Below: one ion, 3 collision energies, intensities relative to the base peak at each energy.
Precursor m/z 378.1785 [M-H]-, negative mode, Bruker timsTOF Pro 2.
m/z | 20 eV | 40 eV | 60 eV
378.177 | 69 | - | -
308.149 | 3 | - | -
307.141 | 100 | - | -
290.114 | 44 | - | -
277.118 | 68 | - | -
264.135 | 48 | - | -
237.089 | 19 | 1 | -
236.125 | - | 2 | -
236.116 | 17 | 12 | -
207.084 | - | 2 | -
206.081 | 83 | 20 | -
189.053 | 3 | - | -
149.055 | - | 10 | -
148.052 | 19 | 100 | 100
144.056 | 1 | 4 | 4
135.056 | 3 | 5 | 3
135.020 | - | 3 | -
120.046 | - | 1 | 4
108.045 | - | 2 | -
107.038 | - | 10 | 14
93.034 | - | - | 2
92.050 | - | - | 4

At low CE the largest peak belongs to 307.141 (C14H19N4O4-); by high CE, 148.052 (C7H6N3O-) is largest.
FRAGMENTS	307.141 C14H19N4O4-; 290.114 C14H16N3O4-; 277.118 C14H17N2O4-; 264.135 C13H18N3O3-; 236.116 C10H14N5O2-; 148.052 C7H6N3O-
FORMULA	C17H25N5O5
SMILES	CCNC(=O)NC(=O)Cn1nc2c(cc1=O)CN(C(=O)OC(C)(C)C)CC2
